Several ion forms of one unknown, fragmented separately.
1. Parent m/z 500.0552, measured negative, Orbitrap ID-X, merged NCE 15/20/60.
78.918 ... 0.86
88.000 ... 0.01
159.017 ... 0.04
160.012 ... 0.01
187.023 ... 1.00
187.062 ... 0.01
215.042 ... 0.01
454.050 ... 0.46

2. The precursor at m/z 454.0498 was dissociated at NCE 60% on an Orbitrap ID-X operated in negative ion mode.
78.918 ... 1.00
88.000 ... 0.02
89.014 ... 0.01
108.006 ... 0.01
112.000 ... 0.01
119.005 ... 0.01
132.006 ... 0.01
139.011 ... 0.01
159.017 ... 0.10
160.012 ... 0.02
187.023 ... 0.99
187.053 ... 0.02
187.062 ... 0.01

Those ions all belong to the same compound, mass 455.0570 from 500.0552 as [M+HCOO]-, 455.0571 from 454.0498 as [M-H]-.
Formula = C18H17BrF3N5O
Fragments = from the [M+HCOO]- precursor, 454.050 C18H16BrF3N5O-, 187.023 C6H2F3N4-, 78.918 Br-
Smiles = N(CC1(c2cccc(Br)c2)CCOCC1)c1ccc2nnc(C(F)(F)F)n2n1
